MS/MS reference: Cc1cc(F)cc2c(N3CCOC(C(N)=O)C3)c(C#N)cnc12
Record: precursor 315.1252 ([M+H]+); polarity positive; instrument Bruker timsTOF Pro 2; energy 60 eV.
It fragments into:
148.057:25 160.056:34[C10H7FN+] 161.060:35 185.053:34[C11H6FN2+] 186.060:100[C11H7FN2+] 187.065:50 199.062:76 200.074:75[C12H9FN2+] 201.082:93[C12H10FN2+] 202.080:32[C11H9FN3+] 212.063:43[C12H7FN3+] 213.074:44 214.079:85[C12H9FN3+] 215.087:30 226.079:26[C13H9FN3+] 228.094:33[C13H11FN3+]
Collision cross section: 168.1
